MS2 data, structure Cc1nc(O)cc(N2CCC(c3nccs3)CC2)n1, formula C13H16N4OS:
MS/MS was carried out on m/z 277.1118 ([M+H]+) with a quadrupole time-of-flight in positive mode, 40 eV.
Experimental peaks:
30-100%: 82.066 [C5H8N+], 138.038 [C7H8NS+], 152.053 [C8H10NS+], 193.080
5-30%: 86.007 [C3H4NS+], 123.014 [C6H5NS+], 124.022 [C6H6NS+], 137.030 [C7H7NS+], 167.064 [C8H11N2S+], 169.080 [C8H13N2S+], 219.059, 277.113 [C13H17N4OS+]
